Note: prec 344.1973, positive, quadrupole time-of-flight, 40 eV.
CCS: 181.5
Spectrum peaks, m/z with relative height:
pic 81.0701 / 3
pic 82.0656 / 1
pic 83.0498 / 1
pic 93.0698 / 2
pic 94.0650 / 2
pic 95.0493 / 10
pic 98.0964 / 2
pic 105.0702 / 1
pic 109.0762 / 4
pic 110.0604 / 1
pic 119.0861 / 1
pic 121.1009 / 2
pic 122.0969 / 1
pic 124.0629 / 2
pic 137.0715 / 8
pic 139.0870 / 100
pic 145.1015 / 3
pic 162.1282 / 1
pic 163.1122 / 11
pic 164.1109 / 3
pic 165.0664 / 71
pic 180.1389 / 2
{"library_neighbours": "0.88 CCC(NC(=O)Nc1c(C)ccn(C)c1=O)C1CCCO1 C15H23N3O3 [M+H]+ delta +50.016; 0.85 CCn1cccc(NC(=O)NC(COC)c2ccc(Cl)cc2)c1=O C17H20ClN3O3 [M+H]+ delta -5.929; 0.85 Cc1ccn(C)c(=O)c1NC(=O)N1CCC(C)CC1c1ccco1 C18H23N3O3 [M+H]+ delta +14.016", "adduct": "[M+H]+", "formula": "C19H25N3O3", "rdbe": "9", "smiles": "Cc1ccc(C2CC(C)CCN2C(=O)Nc2c(C)ccn(C)c2=O)o1", "name": "N-(1,4-dimethyl-2-oxo-1,2-dihydropyridin-3-yl)-4-methyl-2-(5-methylfuran-2-yl)piperidine-1-carboxamide"}
